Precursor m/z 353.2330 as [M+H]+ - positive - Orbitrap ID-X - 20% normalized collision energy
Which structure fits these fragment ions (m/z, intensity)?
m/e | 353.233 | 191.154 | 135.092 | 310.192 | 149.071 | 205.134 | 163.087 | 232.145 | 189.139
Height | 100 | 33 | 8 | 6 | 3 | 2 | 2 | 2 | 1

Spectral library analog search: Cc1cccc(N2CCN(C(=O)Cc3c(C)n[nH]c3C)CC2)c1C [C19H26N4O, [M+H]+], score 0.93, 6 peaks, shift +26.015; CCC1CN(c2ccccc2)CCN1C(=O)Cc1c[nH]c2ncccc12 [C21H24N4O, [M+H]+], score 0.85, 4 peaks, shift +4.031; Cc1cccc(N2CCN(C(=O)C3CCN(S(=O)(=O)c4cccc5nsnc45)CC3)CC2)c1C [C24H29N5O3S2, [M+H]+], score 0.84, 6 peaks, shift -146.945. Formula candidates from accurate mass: C13H32N6O3S (+0.2 ppm), C21H28N4O (-1.7 ppm), C20H32O5 (+2.1 ppm), C13H30ClFN8 (-2.5 ppm), C18H37FOS2 (-3.6 ppm); 13 CHNOPSFCl formulas within 5 ppm. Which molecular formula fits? C21H28N4O. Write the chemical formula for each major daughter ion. 310.192 C19H24N3O+; 191.154 C12H19N2+; 135.092 C8H11N2+. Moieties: amide, tertiary amine, benzene ring, piperazine, pyrazole. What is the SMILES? O=C(Cc1cnn2c1CCCC2)N1CCN(CCc2ccccc2)CC1.
